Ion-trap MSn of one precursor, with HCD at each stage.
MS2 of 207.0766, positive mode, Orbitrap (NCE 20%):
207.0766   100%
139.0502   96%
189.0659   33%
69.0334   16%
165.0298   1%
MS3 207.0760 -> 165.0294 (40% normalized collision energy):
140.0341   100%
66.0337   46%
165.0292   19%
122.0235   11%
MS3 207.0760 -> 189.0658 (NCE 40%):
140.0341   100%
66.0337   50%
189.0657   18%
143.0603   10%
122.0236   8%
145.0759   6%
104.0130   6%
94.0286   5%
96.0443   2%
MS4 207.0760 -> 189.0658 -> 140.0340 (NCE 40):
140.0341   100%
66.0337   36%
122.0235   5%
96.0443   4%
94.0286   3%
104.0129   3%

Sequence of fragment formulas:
C10H11N2O3+ -(C3H6)-> C7H5N2O3+
C10H11N2O3+ -(H2O)-> C10H9N2O2+
ADDUCT	[M+H]+
FORMULA	C10H10N2O3
SMILES	c1cnc(NC(=O)C2CC2)cc1C(=O)O
